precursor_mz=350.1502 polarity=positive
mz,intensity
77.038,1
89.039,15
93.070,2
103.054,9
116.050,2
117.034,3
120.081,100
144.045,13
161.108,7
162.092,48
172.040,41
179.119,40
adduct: [M+H]+
formula: C20H19N3O3
fragments: 179.119 C10H15N2O+, 172.040 C10H6NO2+, 162.092 C10H12NO+, 120.081 C8H10N+, 89.039 C7H5+
smiles: CC(=O)NCC(NC(=O)c1c[nH]c(=O)c2ccccc12)c1ccccc1
instrument: Bruker timsTOF Pro 2
collision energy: stepped 20/40/60 eV
ccs: 184.5
